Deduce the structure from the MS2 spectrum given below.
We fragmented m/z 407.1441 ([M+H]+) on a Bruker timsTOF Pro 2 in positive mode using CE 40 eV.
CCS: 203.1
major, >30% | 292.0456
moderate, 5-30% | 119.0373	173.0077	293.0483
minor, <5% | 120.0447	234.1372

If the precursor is [M+H]+, then M = 407.1441 - 1.0073 = 406.1368 Da.
Formula: C20H23FN2O4S, +1.4 ppm, RDBE 10 (one of 172 candidates at 10 ppm).
Product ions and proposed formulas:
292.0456 C14H11FNO3S+, loss of C6H13NO
173.0077 C7H6FO2S+, loss of C13H18N2O2
120.0447 C7H6NO+, loss of C13H18FNO3S
The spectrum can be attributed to 2-fluoro-N-{4-[4-(hydroxymethyl)piperidine-1-carbonyl]phenyl}-4-methylbenzene-1-sulfonamide, C20H23FN2O4S, Cc1ccc(S(=O)(=O)Nc2ccc(C(=O)N3CCC(CO)CC3)cc2)c(F)c1.
